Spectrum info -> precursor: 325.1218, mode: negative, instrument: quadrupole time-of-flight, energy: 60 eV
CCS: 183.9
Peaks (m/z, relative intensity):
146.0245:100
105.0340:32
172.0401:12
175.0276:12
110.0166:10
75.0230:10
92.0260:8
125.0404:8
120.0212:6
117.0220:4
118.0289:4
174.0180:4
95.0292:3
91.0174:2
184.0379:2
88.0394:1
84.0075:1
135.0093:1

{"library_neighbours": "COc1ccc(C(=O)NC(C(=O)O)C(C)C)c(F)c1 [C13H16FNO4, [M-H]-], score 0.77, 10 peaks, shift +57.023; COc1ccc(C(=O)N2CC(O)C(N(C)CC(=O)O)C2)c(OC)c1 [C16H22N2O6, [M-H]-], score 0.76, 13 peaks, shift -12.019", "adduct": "[M-H]-", "formula": "C15H19FN2O5", "fragments": "175.0276 C9H5NO3-; 172.0401 C10H6NO2-; 146.0245 C8H4NO2-; 105.0340 C7H5O-; 75.0230 C6H3-", "smiles": "COc1ccc(C(=O)N2CC(O)C(N(C)CC(=O)O)C2)c(F)c1", "name": "2-{[(4R)-1-(2-fluoro-4-methoxybenzoyl)-4-hydroxypyrrolidin-3-yl](methyl)amino}acetic acid"}
